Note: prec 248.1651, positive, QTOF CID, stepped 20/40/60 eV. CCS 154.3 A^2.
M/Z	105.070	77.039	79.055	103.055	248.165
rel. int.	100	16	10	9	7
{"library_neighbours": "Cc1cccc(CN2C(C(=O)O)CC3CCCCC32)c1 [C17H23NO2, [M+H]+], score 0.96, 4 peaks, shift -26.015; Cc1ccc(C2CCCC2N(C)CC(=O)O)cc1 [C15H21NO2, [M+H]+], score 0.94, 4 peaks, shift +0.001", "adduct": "[M+H]+", "formula": "C15H21NO2", "groups": "carboxylic acid; tertiary amine; benzene ring; piperidine", "smiles": "Cc1ccccc1CN1C(C)CCCC1C(=O)O"}
